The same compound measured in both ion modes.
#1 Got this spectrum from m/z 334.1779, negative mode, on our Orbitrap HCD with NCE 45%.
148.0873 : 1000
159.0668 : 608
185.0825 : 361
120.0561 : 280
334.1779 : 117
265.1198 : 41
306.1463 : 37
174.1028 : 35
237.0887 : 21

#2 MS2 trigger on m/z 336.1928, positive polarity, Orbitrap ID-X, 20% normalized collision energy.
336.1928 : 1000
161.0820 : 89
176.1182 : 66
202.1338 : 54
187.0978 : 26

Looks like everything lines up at 335.1852 from 334.1779 as [M-H]-, 335.1855 from 336.1928 as [M+H]+ neutral.
{"formula": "C18H21N7", "fragments": "from the [M+H]+ precursor, 202.1338 C12H16N3+, 176.1182 C10H14N3+, 161.0820 C8H9N4+", "smiles": "n1cnc(N2CCN(c3ncnc4cc[nH]c34)CC2)cc1C1CCC1"}
